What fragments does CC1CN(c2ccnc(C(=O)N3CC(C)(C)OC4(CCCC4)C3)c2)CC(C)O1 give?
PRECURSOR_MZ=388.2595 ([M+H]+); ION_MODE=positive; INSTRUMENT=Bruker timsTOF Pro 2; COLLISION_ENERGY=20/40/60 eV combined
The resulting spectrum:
BEGIN PEAKS
388.2611  999 <C22H34N3O3+>
191.1183  724 <C11H15N2O+>
290.1866  203 <C16H24N3O2+>
237.1240  130
370.2494  122 <C22H32N3O2+>
272.1756  70 <C16H22N3O+>
209.1288  60
152.1437  50 <C10H18N+>
END PEAKS
